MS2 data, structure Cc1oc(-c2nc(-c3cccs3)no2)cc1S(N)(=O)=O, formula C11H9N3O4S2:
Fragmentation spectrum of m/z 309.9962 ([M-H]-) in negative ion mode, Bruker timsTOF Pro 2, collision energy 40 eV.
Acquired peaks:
79.981 100 H2NO2S-
92.999 4
117.022 4
117.046 2
119.025 7 C6H3N2O-
176.018 9
201.013 2 C10H5N2OS-
231.022 3 C11H7N2O2S-
CCS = 173.2
